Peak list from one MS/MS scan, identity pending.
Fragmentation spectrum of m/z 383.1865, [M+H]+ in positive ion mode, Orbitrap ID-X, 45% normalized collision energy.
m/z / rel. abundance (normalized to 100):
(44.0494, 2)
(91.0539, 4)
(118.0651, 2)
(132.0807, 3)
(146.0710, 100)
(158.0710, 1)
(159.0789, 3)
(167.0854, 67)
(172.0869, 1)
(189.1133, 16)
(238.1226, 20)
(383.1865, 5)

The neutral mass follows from [M+H]+ as 383.1865 - 1.0073 = 382.1792 Da.
Filtering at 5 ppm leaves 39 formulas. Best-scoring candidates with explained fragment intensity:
C24H22N4O -0.4 ppm, 100%
C14H20F2N10O +0.7 ppm, 100%
C16H24ClFN8 -1.1 ppm, 100%
C19H22F4N4 +3.0 ppm, 91%
C21H23FN4O2 -3.4 ppm, 100%
Tied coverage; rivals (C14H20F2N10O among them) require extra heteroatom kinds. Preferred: C24H22N4O, -0.4 ppm, RDBE 16.
Annotated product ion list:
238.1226 C16H16NO+, loss of C8H7N3
189.1133 C10H13N4+, loss of C14H10O
167.0854 C13H11+, loss of C11H12N4O
146.0710 C8H8N3+, loss of C16H15NO
132.0807 C9H10N+, loss of C15H13N3O
91.0539 C7H7+, loss of C17H16N4O; benzyl/tropylium
Fragment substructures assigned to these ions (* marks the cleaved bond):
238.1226 *CCNC(=O)C(c1ccccc1)c1ccccc1
189.1133 *NCCn1cc(-c2cccnc2)cn1
167.0854 *C(c1ccccc1)c1ccccc1
146.0710 *n1cc(-c2cccnc2)cn1
The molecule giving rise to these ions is O=C(NCCn1cc(-c2cccnc2)cn1)C(c1ccccc1)c1ccccc1 (C24H22N4O).
